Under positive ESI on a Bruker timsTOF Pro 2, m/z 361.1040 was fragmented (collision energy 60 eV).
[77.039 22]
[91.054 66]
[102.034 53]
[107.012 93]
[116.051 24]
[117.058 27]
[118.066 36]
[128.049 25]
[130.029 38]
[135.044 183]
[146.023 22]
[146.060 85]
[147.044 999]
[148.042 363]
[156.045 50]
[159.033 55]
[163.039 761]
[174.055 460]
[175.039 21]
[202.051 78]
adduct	[M+H]+
candidate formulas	C12H13N10O2P (+1.9 ppm), C17H16N2O7 (+2.7 ppm), C11H23ClFN4O2PS (+4.3 ppm), C21H13F5 (+8.3 ppm); 122 CHNOPSFCl formulas within 10 ppm
formula	C17H16N2O7
precursor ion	C17H17N2O7+
fragments	202.051 C11H8NO3+; 174.055 C10H8NO2+; 159.033 C9H5NO2+; 148.042 C8H6NO2+; 146.060 C9H8NO+; 135.044 C8H7O2+; 107.012 C6H3O2+; 91.054 C7H7+
smiles	C1COC(C(=O)O)CN1C(=O)c1ncoc1-c1ccc2c(c1)OCCO2
